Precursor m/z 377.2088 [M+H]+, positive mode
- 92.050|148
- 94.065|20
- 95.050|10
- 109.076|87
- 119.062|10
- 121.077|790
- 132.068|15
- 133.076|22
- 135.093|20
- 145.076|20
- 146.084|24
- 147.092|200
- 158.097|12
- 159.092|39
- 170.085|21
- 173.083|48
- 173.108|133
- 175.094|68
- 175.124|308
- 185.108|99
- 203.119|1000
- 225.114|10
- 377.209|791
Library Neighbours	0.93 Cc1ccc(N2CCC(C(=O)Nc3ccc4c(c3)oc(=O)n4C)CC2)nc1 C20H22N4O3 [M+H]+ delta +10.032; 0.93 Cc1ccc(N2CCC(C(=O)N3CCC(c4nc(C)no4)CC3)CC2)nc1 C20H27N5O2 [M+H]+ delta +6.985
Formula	C21H24N6O
Precursor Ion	C21H25N6O+
Fragments	203.119 C12H15N2O+; 175.124 C11H15N2+; 121.077 C7H9N2+
Smiles	Cc1ccc(N2CCC(C(=O)Nc3ccc(-c4ncn(C)n4)cc3)CC2)nc1
Name	N-[4-(1-methyl-1H-1,2,4-triazol-3-yl)phenyl]-1-(5-methylpyridin-2-yl)piperidine-4-carboxamide
Instrument	Bruker timsTOF Pro 2
Collision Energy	stepped 20/40/60 eV
Ccs	196.2
